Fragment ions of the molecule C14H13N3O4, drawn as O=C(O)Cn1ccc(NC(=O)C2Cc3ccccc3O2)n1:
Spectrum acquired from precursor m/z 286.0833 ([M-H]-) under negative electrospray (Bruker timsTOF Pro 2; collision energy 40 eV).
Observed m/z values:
119.051 (100), 162.056 (65), 144.045 (27), 81.033 (9), 117.034 (6), 93.034 (3), 170.062 (2)
CCS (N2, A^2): 177.7
